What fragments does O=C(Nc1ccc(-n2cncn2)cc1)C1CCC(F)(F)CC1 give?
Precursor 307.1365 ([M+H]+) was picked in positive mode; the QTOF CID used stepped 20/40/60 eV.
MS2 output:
    (79.055,0.03)
    (99.061,0.06)
    (107.059,0.03)
    (117.047,0.02)
    (133.064,0.03)
    (134.072,0.12)
    (160.075,0.04)
    (161.082,0.06)
    (162.068,0.06)
    (215.093,0.21)
    (287.131,0.19)
    (307.138,1.00)
